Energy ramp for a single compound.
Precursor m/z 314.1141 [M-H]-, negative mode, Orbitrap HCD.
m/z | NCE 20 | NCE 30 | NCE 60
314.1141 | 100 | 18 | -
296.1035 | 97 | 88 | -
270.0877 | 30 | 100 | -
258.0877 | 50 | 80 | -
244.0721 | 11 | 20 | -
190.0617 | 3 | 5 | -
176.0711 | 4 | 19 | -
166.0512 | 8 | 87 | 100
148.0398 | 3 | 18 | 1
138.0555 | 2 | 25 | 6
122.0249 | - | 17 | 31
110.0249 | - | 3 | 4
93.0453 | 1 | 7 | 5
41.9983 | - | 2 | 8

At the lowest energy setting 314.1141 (C16H16N3O4-) is the base peak; at the highest, 166.0512 (C8H8NO3-) is.
1. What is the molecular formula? C16H17N3O4
2. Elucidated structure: c1cc(NC(=O)C(C)N2C(=O)C3C4CCC(O4)C3C2=O)ccn1
